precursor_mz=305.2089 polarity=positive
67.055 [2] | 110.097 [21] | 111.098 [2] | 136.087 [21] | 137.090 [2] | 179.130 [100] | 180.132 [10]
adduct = [M+H]+
formula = C15H24N6O
precursor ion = C15H25N6O+
fragments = 179.130 C9H15N4+, 136.087 C7H10N3+, 110.097 C7H12N+
smiles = CC(C)Cc1noc(CN2CCCC(Cn3cncn3)C2)n1
instrument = Bruker timsTOF Pro 2
collision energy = 40 eV
ccs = 175.0
